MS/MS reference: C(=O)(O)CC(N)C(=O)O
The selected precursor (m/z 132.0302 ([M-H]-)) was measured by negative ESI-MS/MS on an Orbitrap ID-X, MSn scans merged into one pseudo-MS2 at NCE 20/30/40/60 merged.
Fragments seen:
[71.013, 17%] C3H3O2-
[72.009, 2%] C2H2NO2-
[88.040, 100%] C3H6NO2-
[114.019, 6%] C4H4NO3-
[115.003, 26%] C4H3O4-
[132.030, 42%] C4H6NO4-
